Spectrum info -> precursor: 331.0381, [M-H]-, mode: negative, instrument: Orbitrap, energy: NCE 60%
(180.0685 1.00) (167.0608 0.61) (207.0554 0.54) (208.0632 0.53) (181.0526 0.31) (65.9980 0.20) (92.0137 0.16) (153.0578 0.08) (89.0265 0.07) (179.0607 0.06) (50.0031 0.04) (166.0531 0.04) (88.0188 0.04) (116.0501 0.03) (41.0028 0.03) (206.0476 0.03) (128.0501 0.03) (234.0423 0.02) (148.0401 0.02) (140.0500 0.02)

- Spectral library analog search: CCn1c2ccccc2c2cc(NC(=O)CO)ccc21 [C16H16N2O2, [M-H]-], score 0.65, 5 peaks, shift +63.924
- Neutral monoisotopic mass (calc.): 332.0467
- Possible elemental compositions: C11H16F3O4PS (-1.6 ppm), C15H9FN2O6 (+2.7 ppm), C18H9ClN4O (-3.3 ppm), C15H12N2O5S (-4.0 ppm); 54 CHNOPSFCl formulas within 5 ppm
- Which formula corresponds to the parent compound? C15H12N2O5S
- Any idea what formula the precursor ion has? C15H11N2O5S-
- Interpreted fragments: 92.0137 C5H2NO-, 89.0265 C6H3N-, 88.0188 C6H2N-, 65.9980 C3NO-, 50.0031 C3N-
- Groups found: ester, methoxy, nitrile, sulfonamide, benzene ring, furan
- SMILES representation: COC(=O)C(C#N)=Cc1ccc(-c2ccc(S(N)(=O)=O)cc2)o1
